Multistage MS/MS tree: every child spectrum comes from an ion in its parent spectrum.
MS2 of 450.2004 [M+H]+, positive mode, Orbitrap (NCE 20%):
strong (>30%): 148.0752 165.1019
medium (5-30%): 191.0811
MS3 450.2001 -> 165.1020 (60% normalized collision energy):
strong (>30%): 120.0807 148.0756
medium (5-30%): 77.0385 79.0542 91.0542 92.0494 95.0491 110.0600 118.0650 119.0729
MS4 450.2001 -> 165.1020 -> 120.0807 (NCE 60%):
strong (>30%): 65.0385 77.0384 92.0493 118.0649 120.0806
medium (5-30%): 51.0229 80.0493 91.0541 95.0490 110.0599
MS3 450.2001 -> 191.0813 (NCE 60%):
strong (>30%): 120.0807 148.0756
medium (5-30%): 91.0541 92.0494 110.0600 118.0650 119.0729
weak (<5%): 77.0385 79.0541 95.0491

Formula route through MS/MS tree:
C23H27F3N3O3+ -(C14H14F3NO2)-> C9H13N2O+ -(CH3NO)-> C8H10N+
C23H27F3N3O3+ -(C13H16F3NO)-> C10H11N2O2+
State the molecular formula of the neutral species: C23H26F3N3O3. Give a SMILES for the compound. O=C(NCc1cc2c([nH]c1=O)CCC2)NC(c1cccc(C(F)(F)F)c1)C1CCOCC1.
